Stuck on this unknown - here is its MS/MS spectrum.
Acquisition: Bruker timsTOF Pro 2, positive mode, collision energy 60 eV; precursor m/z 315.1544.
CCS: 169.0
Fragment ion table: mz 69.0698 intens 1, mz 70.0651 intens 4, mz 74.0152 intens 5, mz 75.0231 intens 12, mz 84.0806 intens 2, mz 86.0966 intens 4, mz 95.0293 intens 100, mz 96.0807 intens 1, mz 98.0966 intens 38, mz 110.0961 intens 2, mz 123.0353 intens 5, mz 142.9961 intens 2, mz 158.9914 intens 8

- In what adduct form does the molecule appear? [M+H]+
- Neutral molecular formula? C15H23FN2O2S
- Resolved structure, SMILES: CC(CNS(=O)(=O)c1ccc(F)cc1)CN1CCCCC1
